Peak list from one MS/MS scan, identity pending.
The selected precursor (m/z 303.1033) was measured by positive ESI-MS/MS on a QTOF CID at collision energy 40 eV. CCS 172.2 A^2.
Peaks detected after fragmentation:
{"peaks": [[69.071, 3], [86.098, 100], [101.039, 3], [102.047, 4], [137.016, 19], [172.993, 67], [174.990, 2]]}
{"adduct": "[M+H]+", "formula": "C14H20Cl2N2O", "smiles": "CC(NC(=O)C(N)C(C)(C)C)c1cccc(Cl)c1Cl"}
